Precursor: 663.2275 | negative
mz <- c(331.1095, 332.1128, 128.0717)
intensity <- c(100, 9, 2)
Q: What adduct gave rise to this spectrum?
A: [2M-H]-
Q: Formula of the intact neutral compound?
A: C17H17FN2O4
Q: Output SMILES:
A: O=C(O)C1CCCN(C(=O)Cc2coc(-c3ccc(F)cc3)n2)C1
Q: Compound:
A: (3S)-1-{2-[2-(4-fluorophenyl)-1,3-oxazol-4-yl]acetyl}piperidine-3-carboxylic acid
Q: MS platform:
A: Bruker timsTOF Pro 2
Q: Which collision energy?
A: 20 eV
Q: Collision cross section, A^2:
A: 242.5
